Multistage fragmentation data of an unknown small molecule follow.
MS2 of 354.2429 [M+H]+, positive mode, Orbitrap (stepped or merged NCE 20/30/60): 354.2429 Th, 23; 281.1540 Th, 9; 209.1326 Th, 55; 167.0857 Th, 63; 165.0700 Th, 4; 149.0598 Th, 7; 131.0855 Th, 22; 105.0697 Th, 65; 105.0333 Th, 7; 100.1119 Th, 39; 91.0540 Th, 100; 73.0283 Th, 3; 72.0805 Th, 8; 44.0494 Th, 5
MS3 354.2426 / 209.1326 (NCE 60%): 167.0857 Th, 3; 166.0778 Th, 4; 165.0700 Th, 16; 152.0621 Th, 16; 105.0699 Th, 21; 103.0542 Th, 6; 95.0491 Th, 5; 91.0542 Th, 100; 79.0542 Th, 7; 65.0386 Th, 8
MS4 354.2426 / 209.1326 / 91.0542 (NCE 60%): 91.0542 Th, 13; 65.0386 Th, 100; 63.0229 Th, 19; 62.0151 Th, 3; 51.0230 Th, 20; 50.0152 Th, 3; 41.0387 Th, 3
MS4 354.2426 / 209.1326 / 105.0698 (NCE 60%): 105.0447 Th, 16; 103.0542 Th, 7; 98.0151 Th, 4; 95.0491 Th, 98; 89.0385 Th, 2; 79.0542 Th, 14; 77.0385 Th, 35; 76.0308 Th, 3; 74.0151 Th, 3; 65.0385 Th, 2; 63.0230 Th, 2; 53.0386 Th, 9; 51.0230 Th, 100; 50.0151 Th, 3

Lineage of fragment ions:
C23H32NO2+, minus C7H15NO2 gives C16H17+
1. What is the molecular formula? C23H31NO2
2. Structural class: Diphenylmethanes
3. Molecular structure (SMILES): CCCC(C(=O)OCCN(CC)CC)(c1ccccc1)c1ccccc1
4. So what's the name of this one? proadifen
